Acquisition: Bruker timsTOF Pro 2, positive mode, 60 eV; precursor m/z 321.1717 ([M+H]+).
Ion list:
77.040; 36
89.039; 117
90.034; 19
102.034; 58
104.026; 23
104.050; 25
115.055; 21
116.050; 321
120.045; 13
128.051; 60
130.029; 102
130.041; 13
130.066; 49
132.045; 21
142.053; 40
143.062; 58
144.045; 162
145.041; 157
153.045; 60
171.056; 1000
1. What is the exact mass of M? 320.1637
2. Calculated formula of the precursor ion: C19H21N4O+
3. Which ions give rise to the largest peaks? 171.056 C10H7N2O+; 144.045 C9H6NO+; 116.050 C8H6N+
4. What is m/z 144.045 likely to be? C9H6NO+
5. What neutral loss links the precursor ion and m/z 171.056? C9H14N2
6. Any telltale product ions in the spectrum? 77.040 = phenyl
7. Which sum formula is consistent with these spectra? C19H20N4O
8. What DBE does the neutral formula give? 12
9. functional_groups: amide, tertiary amine, benzene ring, pyrazole
10. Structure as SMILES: c1cnn(-c2ccccc2C(=O)Nc2ccccc2CN(C)C)c1
